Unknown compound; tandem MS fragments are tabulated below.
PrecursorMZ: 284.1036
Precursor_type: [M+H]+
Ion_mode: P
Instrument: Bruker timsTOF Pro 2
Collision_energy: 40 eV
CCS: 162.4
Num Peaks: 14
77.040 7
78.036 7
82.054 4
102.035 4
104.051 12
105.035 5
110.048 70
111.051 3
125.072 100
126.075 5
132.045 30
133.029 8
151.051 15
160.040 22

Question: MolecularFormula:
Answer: C15H13N3O3
Question: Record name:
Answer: 2-(1,2-benzoxazol-3-yl)-N-(3-methoxypyridin-2-yl)acetamide
Question: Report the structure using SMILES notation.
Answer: COc1cccnc1NC(=O)Cc1noc2ccccc12
